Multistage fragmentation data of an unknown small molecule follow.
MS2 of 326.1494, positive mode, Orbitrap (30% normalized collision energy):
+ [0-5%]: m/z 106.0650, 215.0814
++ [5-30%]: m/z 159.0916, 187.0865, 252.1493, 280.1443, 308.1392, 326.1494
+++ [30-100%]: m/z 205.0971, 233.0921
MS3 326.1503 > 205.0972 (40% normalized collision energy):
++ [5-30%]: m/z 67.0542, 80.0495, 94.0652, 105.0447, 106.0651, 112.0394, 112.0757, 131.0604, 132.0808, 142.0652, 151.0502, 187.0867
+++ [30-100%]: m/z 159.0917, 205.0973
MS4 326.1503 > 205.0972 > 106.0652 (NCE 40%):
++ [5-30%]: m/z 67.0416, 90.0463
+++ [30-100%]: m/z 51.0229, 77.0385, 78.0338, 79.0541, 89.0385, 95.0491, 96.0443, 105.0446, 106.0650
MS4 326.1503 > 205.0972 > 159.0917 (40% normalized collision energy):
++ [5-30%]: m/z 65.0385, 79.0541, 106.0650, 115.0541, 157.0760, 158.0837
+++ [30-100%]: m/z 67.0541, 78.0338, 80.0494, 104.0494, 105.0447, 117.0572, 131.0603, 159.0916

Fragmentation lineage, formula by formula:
C18H20N3O3+ -(C7H7NO)-> C11H13N2O2+ -(C4H5NO2)-> C7H8N+
C18H20N3O3+ -(C7H7NO)-> C11H13N2O2+ -(CH2O2)-> C10H11N2+
ADDUCT	[M+H]+
FORMULA	C18H19N3O3
SMILES	n1c(C(=O)O)cccc1N1CCCC(C(=O)Nc2ccccc2)C1
